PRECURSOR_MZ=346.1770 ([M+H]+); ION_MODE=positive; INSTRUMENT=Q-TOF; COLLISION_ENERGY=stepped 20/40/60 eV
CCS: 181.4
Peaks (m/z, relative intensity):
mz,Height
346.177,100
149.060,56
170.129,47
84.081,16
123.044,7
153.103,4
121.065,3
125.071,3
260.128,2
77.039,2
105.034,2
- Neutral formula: C18H23N3O4
- Write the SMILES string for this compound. O=C(Cc1ccc2c(c1)OCCO2)N1CCC(N2CCNC2=O)CC1
